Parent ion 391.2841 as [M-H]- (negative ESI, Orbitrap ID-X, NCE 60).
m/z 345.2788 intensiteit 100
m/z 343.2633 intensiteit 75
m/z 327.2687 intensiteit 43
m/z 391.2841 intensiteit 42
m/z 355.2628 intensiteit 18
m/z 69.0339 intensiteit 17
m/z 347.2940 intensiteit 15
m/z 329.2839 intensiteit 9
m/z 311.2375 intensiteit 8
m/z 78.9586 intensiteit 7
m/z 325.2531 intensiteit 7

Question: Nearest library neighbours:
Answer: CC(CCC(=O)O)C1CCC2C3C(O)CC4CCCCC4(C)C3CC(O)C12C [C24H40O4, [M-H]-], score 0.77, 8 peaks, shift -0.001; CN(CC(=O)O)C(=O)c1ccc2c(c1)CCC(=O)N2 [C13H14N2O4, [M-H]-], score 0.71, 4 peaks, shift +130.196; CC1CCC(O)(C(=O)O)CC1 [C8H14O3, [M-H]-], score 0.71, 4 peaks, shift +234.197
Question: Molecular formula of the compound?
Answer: C24H40O4
Question: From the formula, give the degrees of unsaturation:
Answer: 5
Question: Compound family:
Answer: Steroids and steroid derivatives / Bile acids, alcohols and derivatives
Question: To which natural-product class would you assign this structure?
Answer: Terpenoids / Steroids / Cholane steroids
Question: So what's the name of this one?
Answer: Deoxycholic acid
Question: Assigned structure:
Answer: CC(CCC(=O)O)C1CCC2C3CCC4CC(O)CCC4(C)C3CC(O)C12C
